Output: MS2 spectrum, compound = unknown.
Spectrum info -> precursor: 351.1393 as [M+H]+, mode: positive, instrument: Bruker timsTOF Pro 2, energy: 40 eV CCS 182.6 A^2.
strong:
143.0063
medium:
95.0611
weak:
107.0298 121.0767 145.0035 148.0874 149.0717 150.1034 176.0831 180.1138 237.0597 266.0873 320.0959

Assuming [M+H]+, what neutral mass results? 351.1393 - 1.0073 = 350.1320 Da.
Against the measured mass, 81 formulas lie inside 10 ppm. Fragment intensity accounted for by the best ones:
C15H19FN6OS -1.4 ppm, 100%
C17H20ClFN4O +3.0 ppm, 100%
C15H16F2N6O2 +5.0 ppm, 100%
C15H16F2N6O2 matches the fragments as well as C17H20ClFN4O; still, the formula is C17H20ClFN4O (+3.0 ppm, RDBE 9).
Product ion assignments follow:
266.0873 C13H14ClFN3+, loss of C4H7NO
149.0717 C8H9N2O+, loss of C9H12ClFN2
143.0063 C7H5ClF+, loss of C10H16N4O
Fragment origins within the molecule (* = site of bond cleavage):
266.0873 *C(CN(*)Cc1ccc(Cl)cc1F)c1cnn(C)c1
143.0063 *Cc1ccc(Cl)cc1F
Verdict: CNC(=O)C1CN(Cc2ccc(Cl)cc2F)CC1c1cnn(C)c1 (formula C17H20ClFN4O).
WARNING: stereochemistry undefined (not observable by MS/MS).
